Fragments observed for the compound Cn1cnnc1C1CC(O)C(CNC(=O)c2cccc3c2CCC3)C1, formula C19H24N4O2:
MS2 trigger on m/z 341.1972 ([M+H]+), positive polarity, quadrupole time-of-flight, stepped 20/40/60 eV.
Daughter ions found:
(84.0563) 2 / (91.0549) 10 / (115.0550) 29 / (117.0709) 48 / (145.0659) 99 / (162.1037) 20 / (179.1300) 5 / (180.1143) 8 / (323.1869) 29 / (341.1974) 100
